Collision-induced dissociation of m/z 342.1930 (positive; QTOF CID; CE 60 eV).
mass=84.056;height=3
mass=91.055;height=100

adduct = [M+H]+
candidate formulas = C18H23N5O2 (+1.6 ppm), C15H29F2NO3S (+6.2 ppm), C11H28FN7S2 (+7.5 ppm), C15H24F5N3 (-9.7 ppm); 32 CHNOPSFCl formulas within 10 ppm
formula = C18H23N5O2
fragments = 91.055 C7H7+
smiles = CCn1nccc1NC(=O)C1CCC(C(N)=O)N1Cc1ccccc1
name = (2R,5S)-1-benzyl-N2-(1-ethyl-1H-pyrazol-5-yl)pyrrolidine-2,5-dicarboxamide
